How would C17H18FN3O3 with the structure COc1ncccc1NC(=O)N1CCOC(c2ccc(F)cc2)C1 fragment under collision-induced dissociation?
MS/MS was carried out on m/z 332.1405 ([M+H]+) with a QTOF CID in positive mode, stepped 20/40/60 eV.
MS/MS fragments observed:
strong (>30%): 136.027 151.051
medium (5-30%): 92.037 119.024 123.056 182.098 332.141
weak (<5%): 91.030 95.061
